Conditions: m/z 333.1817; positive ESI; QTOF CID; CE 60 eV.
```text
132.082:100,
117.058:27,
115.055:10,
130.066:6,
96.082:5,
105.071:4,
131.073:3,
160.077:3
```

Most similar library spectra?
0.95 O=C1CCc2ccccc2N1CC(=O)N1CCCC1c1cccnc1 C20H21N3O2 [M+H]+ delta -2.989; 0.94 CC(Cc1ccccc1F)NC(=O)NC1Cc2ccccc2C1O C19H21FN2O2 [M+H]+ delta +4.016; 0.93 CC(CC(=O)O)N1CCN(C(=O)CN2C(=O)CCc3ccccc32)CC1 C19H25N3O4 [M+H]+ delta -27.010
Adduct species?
[M+H]+
Predicted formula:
C18H24N2O4
Sum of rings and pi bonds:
8
SMILES:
COCC1(O)CCN(C(=O)CN2C(=O)CCc3ccccc32)CC1
Name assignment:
1-{2-[4-hydroxy-4-(methoxymethyl)piperidin-1-yl]-2-oxoethyl}-1,2,3,4-tetrahydroquinolin-2-one
